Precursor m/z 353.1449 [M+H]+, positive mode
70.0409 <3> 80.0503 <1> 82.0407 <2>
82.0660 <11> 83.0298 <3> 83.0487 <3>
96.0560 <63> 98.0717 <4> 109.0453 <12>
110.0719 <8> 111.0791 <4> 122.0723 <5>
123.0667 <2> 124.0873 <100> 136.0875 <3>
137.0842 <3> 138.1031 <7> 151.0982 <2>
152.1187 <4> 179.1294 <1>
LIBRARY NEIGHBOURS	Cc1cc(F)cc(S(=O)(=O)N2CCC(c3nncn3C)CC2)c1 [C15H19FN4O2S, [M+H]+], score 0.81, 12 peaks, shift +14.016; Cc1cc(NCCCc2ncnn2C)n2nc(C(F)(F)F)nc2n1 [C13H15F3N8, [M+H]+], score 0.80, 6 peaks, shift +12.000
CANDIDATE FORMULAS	C16H21FN4O2S (+2.0 ppm), C14H26FN2O3PS (-2.7 ppm), C14H25ClN2O6 (-7.1 ppm), C14H20F4N4S (+8.9 ppm), C21H21ClN2O (+9.6 ppm); 79 CHNOPSFCl formulas within 10 ppm
FORMULA	C16H21FN4O2S
PRECURSOR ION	C16H22FN4O2S+
FRAGMENTS	152.1187 C8H14N3+; 138.1031 C7H12N3+; 124.0873 C6H10N3+; 109.0453 C7H6F+; 98.0717 C4H8N3+; 96.0560 C4H6N3+; 82.0660 C5H8N+; 70.0409 C2H4N3+
GROUPS	sulfonamide, benzene ring, piperidine, aryl fluoride
SMILES	CCn1cnnc1C1CCN(S(=O)(=O)c2ccc(C)c(F)c2)CC1
INSTRUMENT	Bruker timsTOF Pro 2
COLLISION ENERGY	60 eV
CCS	180.1
